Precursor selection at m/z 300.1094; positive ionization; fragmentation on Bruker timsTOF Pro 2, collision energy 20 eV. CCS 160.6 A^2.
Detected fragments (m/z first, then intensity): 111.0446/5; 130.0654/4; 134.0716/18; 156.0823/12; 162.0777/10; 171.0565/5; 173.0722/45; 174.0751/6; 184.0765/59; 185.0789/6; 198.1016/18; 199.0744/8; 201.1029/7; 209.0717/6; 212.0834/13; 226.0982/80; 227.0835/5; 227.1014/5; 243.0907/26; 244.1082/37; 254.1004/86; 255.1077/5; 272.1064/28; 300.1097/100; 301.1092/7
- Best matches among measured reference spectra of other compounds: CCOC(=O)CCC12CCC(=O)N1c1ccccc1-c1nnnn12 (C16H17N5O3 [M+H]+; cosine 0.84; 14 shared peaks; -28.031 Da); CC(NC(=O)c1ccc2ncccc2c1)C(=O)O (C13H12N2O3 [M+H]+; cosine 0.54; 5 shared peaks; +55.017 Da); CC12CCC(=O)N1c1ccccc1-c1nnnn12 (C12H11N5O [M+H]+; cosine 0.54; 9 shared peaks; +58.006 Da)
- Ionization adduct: [M+H]+
- Which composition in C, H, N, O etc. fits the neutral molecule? C14H13N5O3
- Determine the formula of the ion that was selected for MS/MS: C14H14N5O3+
- Assign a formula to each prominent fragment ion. 243.0907 C12H11N4O2+; 199.0744 C13H11O2+; 184.0765 C12H10NO+; 162.0777 C7H8N5+; 156.0823 C11H10N+
- Contained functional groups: carboxylic acid, lactam, benzene ring
- Report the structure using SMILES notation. O=C(O)CCC12CCC(=O)N1c1ccccc1-c1nnnn12
